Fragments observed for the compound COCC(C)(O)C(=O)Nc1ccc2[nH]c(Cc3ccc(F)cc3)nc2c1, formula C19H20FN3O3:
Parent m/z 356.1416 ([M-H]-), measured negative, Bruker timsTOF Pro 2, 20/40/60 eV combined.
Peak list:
356.141 100
240.094 82
239.089 8
250.078 7
225.082 5
266.073 3
Ion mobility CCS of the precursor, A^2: 204.7
